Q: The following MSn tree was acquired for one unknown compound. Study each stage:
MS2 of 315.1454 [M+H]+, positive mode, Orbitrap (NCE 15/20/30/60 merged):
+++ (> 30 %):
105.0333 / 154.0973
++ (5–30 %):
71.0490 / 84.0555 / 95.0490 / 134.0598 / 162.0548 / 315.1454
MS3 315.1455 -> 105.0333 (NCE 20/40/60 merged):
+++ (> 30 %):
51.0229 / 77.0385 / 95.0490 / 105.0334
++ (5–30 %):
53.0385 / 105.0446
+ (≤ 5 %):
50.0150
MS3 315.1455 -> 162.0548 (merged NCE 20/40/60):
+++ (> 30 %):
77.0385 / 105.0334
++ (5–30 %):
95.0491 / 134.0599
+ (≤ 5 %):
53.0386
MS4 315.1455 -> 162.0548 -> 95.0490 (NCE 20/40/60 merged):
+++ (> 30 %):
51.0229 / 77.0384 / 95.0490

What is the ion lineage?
C16H19N4O3+ -(C9H14N4O2)-> C7H5O+
C16H19N4O3+ -(C7H11N3O)-> C9H8NO2+
Question: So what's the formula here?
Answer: C16H18N4O3
Question: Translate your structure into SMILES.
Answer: O=C(CNC(=O)c1ccccc1)Nc1cnn(C2CCOC2)c1
